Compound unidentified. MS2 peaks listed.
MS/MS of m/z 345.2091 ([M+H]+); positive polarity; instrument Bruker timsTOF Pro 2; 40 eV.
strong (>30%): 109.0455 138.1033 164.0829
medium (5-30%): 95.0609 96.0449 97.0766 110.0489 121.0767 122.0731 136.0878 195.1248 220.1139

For [M+H]+ the neutral molecule weighs 345.2091 - 1.0073 = 344.2018.
Q: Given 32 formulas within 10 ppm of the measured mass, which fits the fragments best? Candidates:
C16H26F2N4O2 -1.6 ppm, 96%
C19H25FN4O +1.7 ppm, 96%
C17H30FN2O2P -3.1 ppm, 60%
C12H22F2N10 +6.2 ppm, 74%
C16H29FN4OS -8.1 ppm, 96%
Both C19H25FN4O and C16H26F2N4O2 account for the product ions equally. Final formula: C19H25FN4O (+1.7 ppm, RDBE 9).
Can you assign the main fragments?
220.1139 C13H15FNO+, loss of C6H11N3
195.1248 C9H15N4O+, loss of C10H11F
164.0829 C8H10N3O+, loss of C11H16FN
109.0455 C7H6F+, loss of C12H20N4O; fluorobenzyl
97.0766 C5H9N2+, loss of C14H17FN2O
96.0449 C5H6NO+, loss of C14H20FN3
95.0609 C5H7N2+, loss of C14H19FN2O
Q: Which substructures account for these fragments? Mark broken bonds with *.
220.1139 *C(=O)CC(*)NC(C)CCc1ccccc1F
195.1248 *NC1CC(=O)N(C)C1c1ccnn1C
109.0455 *Cc1ccccc1F
97.0766 *C(*)c1ccnn1C
Formula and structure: C19H25FN4O; c1ccc(F)c(CCC(C)NC2CC(=O)N(C)C2c2ccnn2C)c1
